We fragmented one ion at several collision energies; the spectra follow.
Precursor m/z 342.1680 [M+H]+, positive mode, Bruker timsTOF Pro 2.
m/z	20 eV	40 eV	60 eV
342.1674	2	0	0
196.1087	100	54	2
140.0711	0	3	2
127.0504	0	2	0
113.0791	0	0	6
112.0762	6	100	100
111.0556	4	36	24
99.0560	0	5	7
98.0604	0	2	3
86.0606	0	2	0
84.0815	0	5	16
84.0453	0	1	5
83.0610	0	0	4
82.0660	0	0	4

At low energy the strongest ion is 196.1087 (C9H14N3O2+), but at high energy 112.0762 (C6H10NO+) outgrows it.
Fragment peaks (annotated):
196.1087 C9H14N3O2+, 112.0762 C6H10NO+, 111.0556 C5H7N2O+, 84.0815 C5H10N+
So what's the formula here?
C16H19N7O2
Assigned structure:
Cc1nnc(C2CN(Cc3nnnn3-c3ccccc3)CC(C)O2)o1
Best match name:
(2R,6R)-2-methyl-6-(5-methyl-1,3,4-oxadiazol-2-yl)-4-[(1-phenyl-1H-1,2,3,4-tetrazol-5-yl)methyl]morpholine
